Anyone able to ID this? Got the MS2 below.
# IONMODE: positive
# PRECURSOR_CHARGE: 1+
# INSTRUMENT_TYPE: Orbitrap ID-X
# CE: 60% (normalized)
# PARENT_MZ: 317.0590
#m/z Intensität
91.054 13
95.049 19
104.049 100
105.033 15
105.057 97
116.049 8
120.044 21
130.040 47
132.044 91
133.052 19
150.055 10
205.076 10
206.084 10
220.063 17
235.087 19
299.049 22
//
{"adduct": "[M+H]+", "neutral_mass": "316.0518", "precursor_ion": "C15H13N2O4S+", "fragments": "299.049 C15H11N2O3S+; 235.087 C15H11N2O+; 133.052 C8H7NO+; 132.044 C8H6NO+; 120.044 C7H6NO+; 105.057 C7H7N+; 104.049 C7H6N+; 95.049 C6H7O+", "neutral_losses": "H2O (water) to 299.049", "diagnostic_ions": "105.033 = benzoyl", "formula": "C15H12N2O4S", "rdbe": "11", "groups": "carboxylic acid; aniline nitrogen; sulfonamide; benzene ring", "smiles": "CN(C1=NS(=O)(=O)c2ccccc21)c1ccccc1C(=O)O"}
